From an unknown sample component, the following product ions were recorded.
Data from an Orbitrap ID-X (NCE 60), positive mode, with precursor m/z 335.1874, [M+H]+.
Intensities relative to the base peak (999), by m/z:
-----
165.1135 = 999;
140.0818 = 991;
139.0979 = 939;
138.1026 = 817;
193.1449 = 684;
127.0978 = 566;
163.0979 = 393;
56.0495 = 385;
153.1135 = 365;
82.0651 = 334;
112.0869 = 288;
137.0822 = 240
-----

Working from [M+H]+: M = 335.1874 - 1.0073 = 334.1801 Da.
Of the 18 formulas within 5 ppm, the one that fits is C17H23FN4O2 (-1.1 ppm, RDBE 8).
The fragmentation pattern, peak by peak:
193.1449 C10H17N4+, loss of C7H7FO2
165.1135 C8H13N4+, loss of C9H11FO2
163.0979 C8H11N4+, loss of C9H13FO2
153.1135 C7H13N4+, loss of C10H11FO2
139.0979 C6H11N4+, loss of C11H13FO2
127.0978 C5H11N4+, loss of C12H13FO2
112.0869 C5H10N3+, loss of C12H14FNO2
82.0651 C5H8N+, loss of C12H16FN3O2
56.0495 C3H6N+, loss of C14H18FN3O2
Annotation: COC1CCN(c2nnc(C(C)Oc3ccccc3F)n2C)CC1, C17H23FN4O2
